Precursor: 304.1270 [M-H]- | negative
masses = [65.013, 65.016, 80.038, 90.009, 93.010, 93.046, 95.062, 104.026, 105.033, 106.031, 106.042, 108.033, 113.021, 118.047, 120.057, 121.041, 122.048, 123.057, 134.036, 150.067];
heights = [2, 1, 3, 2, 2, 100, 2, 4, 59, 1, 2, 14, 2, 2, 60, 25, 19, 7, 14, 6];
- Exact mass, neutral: 305.1340
- Candidate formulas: C16H17F2N3O (+1.0 ppm), C18H21ClFN (-1.2 ppm), C11H15N9O2 (-1.9 ppm), C13H24ClN3OS (+4.6 ppm), C10H19F4N3O3 (-6.5 ppm); 25 CHNOPSFCl formulas within 10 ppm
- Anyone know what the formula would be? C16H17F2N3O
- Groups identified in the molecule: amide, benzene ring, pyrazole, aryl fluoride
- Report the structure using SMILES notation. C(c1ccc(F)c(F)c1)C1CN(C(=O)c2cn[nH]c2CC)C1
- Instrument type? Bruker timsTOF Pro 2
- Energy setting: 60 eV
- CCS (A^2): 178.4
